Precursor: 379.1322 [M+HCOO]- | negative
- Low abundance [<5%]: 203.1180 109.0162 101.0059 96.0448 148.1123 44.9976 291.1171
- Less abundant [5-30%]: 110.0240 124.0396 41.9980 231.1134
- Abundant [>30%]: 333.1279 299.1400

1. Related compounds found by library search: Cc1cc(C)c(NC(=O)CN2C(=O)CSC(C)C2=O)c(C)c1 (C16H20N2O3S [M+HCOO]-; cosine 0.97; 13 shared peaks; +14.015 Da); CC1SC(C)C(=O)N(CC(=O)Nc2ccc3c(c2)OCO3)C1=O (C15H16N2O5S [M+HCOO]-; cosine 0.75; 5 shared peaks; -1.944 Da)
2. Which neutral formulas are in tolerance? C12H23ClN6OS (-0.8 ppm), C15H24F2N2S2 (-2.7 ppm), C17H22N2O3S (-3.3 ppm), C15H16F2N6O (-4.1 ppm); 32 CHNOPSFCl formulas within 5 ppm
3. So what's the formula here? C17H22N2O3S
4. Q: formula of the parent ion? C18H23N2O5S-
5. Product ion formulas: 231.1134 C13H15N2O2-, 203.1180 C12H15N2O-, 124.0396 C6H6NO2-, 110.0240 C5H4NO2-, 41.9980 CNO-
6. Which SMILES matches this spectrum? CCCCc1ccc(NC(=O)CN2C(=O)CSC(C)C2=O)cc1
7. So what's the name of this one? N-(4-butylphenyl)-2-(2-methyl-3,5-dioxothiomorpholin-4-yl)acetamide
8. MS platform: Orbitrap ID-X
9. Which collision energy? stepped or merged NCE 15/20/60
